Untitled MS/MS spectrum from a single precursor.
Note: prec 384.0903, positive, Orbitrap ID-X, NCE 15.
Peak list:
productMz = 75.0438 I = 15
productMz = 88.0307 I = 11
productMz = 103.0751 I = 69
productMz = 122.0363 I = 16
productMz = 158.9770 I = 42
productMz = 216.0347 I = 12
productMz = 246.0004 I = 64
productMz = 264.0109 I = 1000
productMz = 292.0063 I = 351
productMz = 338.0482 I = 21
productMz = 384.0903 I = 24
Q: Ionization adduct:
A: [M+H]+
Q: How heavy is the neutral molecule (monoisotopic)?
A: 383.0820
Q: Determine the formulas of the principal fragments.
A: 292.0063 C11H13Cl2NO2P+; 264.0109 C10H13Cl2NOP+; 246.0004 C10H11Cl2NP+; 158.9770 C7H5Cl2+; 103.0751 C5H11O2+
Q: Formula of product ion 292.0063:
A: C11H13Cl2NO2P+
Q: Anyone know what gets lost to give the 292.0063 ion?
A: C4H12O2
Q: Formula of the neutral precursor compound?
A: C15H24Cl2NO4P
Q: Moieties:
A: secondary amine; benzene ring; aryl chloride
Q: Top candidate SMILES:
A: CCOC(OCC)P(=O)(O)CCCNCc1ccc(Cl)c(Cl)c1
